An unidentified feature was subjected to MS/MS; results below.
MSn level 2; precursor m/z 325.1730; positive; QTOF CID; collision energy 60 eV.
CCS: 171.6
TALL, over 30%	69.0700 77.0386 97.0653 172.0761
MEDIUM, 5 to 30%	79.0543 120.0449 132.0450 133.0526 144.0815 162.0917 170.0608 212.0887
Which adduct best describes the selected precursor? [M+H]+
Candidate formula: C17H22F2N2O2
Which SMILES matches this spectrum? CC1(C)CC1C(=O)NC1CCN(c2ccccc2OC(F)F)C1
